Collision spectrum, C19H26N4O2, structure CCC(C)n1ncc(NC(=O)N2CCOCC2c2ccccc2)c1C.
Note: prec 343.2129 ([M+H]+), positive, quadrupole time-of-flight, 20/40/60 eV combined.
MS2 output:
	124.051 = 100.0 <C5H6N3O+>
	343.214 = 62.0 <C19H27N4O2+>
	180.114 = 49.3 <C9H14N3O+>
	164.108 = 13.3 <C10H14NO+>
	167.093 = 13.1 <C7H11N4O+>
	287.151 = 12.0 <C15H19N4O2+>
	81.045 = 7.4 <C4H5N2+>
	82.052 = 3.6 <C4H6N2+>
	96.056 = 3.1 <C4H6N3+>
	107.024 = 2.4 <C5H3N2O+>
	97.040 = 2.1 <C4H5N2O+>
	223.156 = 2.0 <C11H19N4O+>
Ion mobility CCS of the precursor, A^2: 185.7
